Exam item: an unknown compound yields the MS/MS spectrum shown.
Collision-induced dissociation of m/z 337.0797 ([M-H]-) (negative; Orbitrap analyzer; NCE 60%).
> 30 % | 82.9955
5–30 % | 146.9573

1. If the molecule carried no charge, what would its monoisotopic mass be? 338.0871
2. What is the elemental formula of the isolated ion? C14H17N4O2S2-
3. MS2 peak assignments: 82.9955 C4H3S-
4. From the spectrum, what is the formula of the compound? C14H18N4O2S2
5. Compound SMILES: Cc1nc(N2CCCC2)nc(C)c1NS(=O)(=O)c1cccs1
